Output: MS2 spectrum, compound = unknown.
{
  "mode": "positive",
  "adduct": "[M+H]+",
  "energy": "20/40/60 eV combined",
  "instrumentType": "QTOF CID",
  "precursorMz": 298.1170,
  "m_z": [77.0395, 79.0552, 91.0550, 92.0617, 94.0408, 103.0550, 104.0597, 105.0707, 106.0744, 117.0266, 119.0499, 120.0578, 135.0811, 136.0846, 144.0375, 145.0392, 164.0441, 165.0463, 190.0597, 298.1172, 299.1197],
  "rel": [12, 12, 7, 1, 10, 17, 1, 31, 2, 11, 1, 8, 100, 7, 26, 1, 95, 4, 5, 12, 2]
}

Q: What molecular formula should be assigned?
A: C14H14F3N3O
Q: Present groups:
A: methoxy, aniline nitrogen, benzene ring, pyrimidine, trifluoromethyl
Q: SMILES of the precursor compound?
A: COc1cccc(C(C)Nc2nccc(C(F)(F)F)n2)c1
